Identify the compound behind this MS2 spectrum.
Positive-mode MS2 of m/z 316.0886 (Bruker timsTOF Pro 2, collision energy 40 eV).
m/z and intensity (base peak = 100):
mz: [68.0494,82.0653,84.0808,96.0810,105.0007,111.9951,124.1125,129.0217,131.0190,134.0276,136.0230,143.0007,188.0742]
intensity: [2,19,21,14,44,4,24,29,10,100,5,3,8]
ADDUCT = [M+H]+
DIAGNOSTIC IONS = 84.0808 = tetrahydropyridinium (piperidine type)
FORMULA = C13H18ClN3O2S
SMILES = c1(NC2CCN(S(=O)(=O)C3CC3)CC2)ccc(Cl)cn1
